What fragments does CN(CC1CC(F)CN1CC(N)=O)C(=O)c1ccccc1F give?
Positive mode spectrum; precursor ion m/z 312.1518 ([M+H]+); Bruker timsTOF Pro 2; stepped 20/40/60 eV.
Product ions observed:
94.0660 305
95.0301 177
114.0724 346
123.0249 741
159.0940 214
224.0894 155
267.1311 999
312.1530 713
Ion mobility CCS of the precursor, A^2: 166.1
